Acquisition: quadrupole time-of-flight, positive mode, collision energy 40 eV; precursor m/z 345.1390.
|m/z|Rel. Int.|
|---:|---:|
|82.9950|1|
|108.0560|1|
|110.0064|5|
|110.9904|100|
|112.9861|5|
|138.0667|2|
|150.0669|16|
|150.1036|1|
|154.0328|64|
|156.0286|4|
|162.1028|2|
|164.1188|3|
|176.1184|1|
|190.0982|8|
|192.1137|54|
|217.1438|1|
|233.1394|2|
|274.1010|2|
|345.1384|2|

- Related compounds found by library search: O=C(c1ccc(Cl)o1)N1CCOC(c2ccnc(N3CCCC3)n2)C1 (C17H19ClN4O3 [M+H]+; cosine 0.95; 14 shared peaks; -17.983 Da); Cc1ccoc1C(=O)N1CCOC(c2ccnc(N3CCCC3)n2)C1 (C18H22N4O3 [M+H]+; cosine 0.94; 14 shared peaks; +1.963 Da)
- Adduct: [M+H]+
- Anyone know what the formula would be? C17H20N4O2S
- What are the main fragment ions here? 192.1137 C10H14N3O+, 154.0328 C7H8NOS+, 110.9904 C5H3OS+
- Report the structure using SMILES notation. O=C(c1cccs1)N1CCOC(c2ccnc(N3CCCC3)n2)C1
